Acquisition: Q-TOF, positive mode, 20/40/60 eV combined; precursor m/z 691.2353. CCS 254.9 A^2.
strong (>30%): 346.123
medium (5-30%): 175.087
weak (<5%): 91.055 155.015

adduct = [2M+H]+
formula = C17H19N3O3S
smiles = c1cccc(S(=O)(=O)NC2CC(=O)N(C)C2c2cccnc2)c1C
